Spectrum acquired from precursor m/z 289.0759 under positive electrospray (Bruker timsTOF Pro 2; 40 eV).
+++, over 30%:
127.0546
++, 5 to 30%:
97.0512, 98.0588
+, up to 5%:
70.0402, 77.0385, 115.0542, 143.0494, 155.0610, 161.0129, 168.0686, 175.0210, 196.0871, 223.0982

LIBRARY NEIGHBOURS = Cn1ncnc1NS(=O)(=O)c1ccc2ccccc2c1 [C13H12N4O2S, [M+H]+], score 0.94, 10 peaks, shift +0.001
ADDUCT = [M+H]+
NEUTRAL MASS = 288.0681
FORMULA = C13H12N4O2S
FRAGMENTS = 127.0546 C10H7+; 97.0512 C3H5N4+
SMILES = c1cccc2c(S(=O)(=O)Nc3ncnn3C)cccc12
